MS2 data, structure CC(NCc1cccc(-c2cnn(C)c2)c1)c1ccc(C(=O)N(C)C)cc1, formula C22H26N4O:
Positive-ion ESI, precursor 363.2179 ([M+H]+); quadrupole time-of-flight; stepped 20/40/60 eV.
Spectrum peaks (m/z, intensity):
m/z 77.038: 5
m/z 91.054: 3
m/z 103.054: 10
m/z 105.034: 10
m/z 105.070: 3
m/z 115.054: 3
m/z 119.049: 3
m/z 130.066: 7
m/z 143.073: 3
m/z 144.081: 5
m/z 155.061: 10
m/z 156.068: 5
m/z 171.092: 100
m/z 176.107: 10
m/z 212.119: 9
m/z 213.124: 5
m/z 275.140: 19
m/z 318.161: 68
m/z 363.219: 45
Ion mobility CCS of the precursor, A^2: 185.8
